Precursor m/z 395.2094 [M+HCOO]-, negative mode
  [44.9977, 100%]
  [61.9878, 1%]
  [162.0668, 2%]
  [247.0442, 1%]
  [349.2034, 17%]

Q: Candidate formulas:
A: C21H26N4O (+1.5 ppm), C11H24F2N10O (+2.7 ppm), C21H34S2 (+2.9 ppm), C20H31ClN2O (-3.7 ppm), C15H28F2N4O3 (-5.0 ppm); 14 CHNOPSFCl formulas within 5 ppm
Q: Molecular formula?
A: C21H26N4O
Q: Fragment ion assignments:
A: 349.2034 C21H25N4O-
Q: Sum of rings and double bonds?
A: 11
Q: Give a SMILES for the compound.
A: CC(C)(C)C(N)C(=O)NCc1cccc(Cn2cnc3ccccc32)c1
Q: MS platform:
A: Orbitrap ID-X
Q: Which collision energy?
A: NCE 20%
